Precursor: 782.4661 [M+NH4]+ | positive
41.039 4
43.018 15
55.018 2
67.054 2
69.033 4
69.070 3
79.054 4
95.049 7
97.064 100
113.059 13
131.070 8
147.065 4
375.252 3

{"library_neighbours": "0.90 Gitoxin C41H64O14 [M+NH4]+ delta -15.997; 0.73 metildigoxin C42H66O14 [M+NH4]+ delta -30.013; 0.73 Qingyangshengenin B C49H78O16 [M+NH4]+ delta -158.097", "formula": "C41H64O13", "fragments": "147.065 C6H11O4+, 131.070 C6H11O3+, 113.059 C6H9O2+, 97.064 C6H9O+, 95.049 C6H7O+, 79.054 C6H7+, 69.033 C4H5O+, 43.018 C2H3O+", "np_class": "Terpenoids / Steroids / Cardenolides", "smiles": "CC1OC(OC2C(O)CC(OC3C(O)CC(OC4CCC5(C)C(CCC6C5CCC5(C)C(C7=CC(=O)OC7)CCC65O)C4)OC3C)OC2C)CC(O)C1O", "name": "digitoxin", "instrument": "Orbitrap ID-X, MSn scans merged into one pseudo-MS2", "collision_energy": "NCE 15/20/40/60 merged"}
